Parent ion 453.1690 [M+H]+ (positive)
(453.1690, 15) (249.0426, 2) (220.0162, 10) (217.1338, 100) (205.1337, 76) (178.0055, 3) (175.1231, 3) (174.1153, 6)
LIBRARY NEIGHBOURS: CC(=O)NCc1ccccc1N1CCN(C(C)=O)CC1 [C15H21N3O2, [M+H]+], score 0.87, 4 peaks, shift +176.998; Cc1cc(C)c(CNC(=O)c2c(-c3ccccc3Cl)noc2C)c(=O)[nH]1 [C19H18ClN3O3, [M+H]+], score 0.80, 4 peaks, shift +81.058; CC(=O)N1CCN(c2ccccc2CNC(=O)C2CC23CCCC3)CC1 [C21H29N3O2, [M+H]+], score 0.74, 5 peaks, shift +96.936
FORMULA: C24H25ClN4O3
SMILES: CC(=O)N1CCN(c2ccccc2CNC(=O)c2c(-c3ccccc3Cl)noc2C)CC1
INSTRUMENT: Orbitrap ID-X
COLLISION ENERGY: 20% (normalized)
